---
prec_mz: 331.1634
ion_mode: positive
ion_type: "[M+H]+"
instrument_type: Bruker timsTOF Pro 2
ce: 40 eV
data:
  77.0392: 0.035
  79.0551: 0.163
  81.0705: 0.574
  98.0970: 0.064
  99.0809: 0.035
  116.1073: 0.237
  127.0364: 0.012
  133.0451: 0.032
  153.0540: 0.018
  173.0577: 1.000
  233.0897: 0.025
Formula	C16H21F3N2O2
Fragments	173.0577 C9H8F3+, 116.1073 C6H14NO+, 99.0809 C6H11O+, 98.0970 C6H12N+, 81.0705 C6H9+
Smiles	Cc1cc(C(F)(F)F)ccc1CNC(=O)NC1CCC(CO)C1
